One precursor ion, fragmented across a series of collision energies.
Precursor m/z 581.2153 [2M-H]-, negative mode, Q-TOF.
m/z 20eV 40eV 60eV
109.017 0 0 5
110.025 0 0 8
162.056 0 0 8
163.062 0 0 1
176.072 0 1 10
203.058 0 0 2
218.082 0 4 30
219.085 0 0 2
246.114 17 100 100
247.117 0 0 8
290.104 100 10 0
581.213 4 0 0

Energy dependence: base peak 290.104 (C15H16NO5-) at low CE -> 246.114 (C14H16NO3-) at high CE.
FRAGMENTS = 290.104 C15H16NO5-; 246.114 C14H16NO3-; 218.082 C12H12NO3-
FORMULA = C15H17NO5
SMILES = O=C(O)c1ccc(C(=O)NC2C3CCOC3C23CCC3)o1
